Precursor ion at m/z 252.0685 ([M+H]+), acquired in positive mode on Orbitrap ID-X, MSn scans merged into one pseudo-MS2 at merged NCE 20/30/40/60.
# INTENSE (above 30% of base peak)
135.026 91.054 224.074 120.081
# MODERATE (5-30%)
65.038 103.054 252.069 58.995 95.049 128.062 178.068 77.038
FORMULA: C12H13NO3S
SMILES: O=C(O)C1CSC(Cc2ccccc2)C(=O)N1
